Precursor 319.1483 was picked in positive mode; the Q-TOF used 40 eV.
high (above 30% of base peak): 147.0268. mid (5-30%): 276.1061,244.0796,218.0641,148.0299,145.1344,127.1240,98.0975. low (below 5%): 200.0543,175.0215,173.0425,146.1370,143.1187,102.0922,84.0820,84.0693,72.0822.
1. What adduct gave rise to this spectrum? [M+H]+
2. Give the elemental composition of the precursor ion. C17H23N2O2S+
3. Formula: C17H22N2O2S
4. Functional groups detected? amide, alcohol, tertiary amine, benzene ring, piperazine, thiophene
5. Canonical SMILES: CC(O)CN1CCN(C(=O)Cc2csc3ccccc23)CC1
